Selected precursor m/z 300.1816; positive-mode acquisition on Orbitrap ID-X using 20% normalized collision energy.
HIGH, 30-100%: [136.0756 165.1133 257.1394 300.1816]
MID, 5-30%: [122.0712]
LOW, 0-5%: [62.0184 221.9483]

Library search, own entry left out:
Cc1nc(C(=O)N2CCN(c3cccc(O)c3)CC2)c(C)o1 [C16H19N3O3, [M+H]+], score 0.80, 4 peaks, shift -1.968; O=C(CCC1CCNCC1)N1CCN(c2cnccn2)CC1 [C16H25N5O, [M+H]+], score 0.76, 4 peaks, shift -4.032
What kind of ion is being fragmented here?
[M+H]+
What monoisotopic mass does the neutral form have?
299.1746
Anyone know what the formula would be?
C16H21N5O
Which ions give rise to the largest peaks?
257.1394 C14H17N4O+, 165.1133 C8H13N4+, 136.0756 C8H10NO+, 122.0712 C6H8N3+
Functional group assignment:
tertiary amine, pyridine, pyrimidine
SMILES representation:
Cc1cc(C)c(CNc2ncnc3c2CN(C)CC3)c(=O)[nH]1
